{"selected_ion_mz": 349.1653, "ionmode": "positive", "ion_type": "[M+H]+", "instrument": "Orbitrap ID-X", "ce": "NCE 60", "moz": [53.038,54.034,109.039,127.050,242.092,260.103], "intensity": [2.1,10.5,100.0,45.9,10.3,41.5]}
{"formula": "C20H20N4O2", "smiles": "Cc1ccccc1NC(=O)c1cc(C(=O)Nc2ccccc2C)n(C)n1"}
